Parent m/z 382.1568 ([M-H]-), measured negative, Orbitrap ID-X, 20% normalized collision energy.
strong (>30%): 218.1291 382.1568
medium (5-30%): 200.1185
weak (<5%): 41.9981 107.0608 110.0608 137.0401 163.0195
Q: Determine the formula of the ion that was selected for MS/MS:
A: C21H21FN3O3-
Q: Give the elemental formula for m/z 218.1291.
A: C12H16N3O-
Q: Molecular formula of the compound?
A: C21H22FN3O3
Q: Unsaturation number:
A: 12
Q: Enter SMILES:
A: NC(=O)C1CCN(c2ccccc2NC(=O)C2Cc3cc(F)ccc3O2)CC1
